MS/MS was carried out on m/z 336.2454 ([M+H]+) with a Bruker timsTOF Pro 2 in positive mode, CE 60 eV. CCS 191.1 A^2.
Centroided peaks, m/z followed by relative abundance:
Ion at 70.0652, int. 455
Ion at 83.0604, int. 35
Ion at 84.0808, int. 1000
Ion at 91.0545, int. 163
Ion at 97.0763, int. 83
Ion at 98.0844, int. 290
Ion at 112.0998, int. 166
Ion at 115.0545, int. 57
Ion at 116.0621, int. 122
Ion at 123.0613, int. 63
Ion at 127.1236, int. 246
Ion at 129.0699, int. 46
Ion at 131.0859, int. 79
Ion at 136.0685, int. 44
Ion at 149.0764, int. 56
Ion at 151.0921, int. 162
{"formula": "C19H30FN3O", "groups": "amide, tertiary amine, benzene ring, piperazine, aryl fluoride", "name": "3-(4-ethylpiperazin-1-yl)-N-[1-(4-fluoro-3,5-dimethylphenyl)ethyl]propanamide", "smiles": "CCN1CCN(CCC(=O)NC(C)c2cc(C)c(F)c(C)c2)CC1"}
